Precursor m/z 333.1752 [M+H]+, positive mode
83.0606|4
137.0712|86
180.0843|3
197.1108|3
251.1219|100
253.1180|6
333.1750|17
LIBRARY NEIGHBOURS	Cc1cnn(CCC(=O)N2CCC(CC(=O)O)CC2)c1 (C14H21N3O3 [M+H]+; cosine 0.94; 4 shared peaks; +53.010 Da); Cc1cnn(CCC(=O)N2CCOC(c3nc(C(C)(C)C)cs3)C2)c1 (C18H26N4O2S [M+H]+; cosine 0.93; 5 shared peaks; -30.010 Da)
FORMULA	C17H24N4OS
SMILES	Cc1cnn(CCC(=O)N2CCCC(c3nc(C)c(C)s3)C2)c1
INSTRUMENT	Bruker timsTOF Pro 2
COLLISION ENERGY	20 eV
CCS	169.9
